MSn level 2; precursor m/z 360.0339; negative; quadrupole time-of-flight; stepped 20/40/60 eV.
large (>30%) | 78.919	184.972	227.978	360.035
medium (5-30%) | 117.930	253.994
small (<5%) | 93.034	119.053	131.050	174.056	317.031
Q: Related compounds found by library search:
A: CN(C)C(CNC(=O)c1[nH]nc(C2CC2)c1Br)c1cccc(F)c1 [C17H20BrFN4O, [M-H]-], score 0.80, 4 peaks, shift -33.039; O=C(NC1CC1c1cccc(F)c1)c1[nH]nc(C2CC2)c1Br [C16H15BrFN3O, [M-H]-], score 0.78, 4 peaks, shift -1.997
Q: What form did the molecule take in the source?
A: [M-H]-
Q: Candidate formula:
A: C16H16BrN3O2
Q: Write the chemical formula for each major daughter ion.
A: 227.978 C7H7BrN3O-, 184.972 C6H6BrN2-, 78.919 Br-
Q: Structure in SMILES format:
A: O1c2ccccc2CC1CNC(=O)c1[nH]nc(C2CC2)c1Br
Q: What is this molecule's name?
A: 4-bromo-3-cyclopropyl-N-[(2,3-dihydro-1-benzofuran-2-yl)methyl]-1H-pyrazole-5-carboxamide
